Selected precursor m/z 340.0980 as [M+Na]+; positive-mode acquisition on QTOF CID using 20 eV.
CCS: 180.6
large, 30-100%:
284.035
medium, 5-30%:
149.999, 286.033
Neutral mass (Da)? 317.1086. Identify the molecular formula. C17H19NO3S. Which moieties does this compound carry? ester, amide, benzene ring, thiophene. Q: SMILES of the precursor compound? CC(C)(C)OC(=O)C(NC(=O)c1cccs1)c1ccccc1.
